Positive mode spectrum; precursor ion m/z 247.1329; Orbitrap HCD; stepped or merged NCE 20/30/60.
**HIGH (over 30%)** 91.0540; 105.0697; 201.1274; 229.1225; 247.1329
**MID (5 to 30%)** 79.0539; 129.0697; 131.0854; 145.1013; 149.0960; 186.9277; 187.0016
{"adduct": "[M+H-H2O]+", "formula": "C15H20O4", "rdbe": "6", "class": "Prenol lipids / Terpene lactones", "smiles": "C=C1C(=O)OCC1CC=C(C)CC1CC(C)C(=O)O1", "name": "(4R)-3-methylidene-4-[(E)-3-methyl-4-(4-methyl-5-oxooxolan-2-yl)but-2-enyl]oxolan-2-one", "main_family": "Asteraceae"}
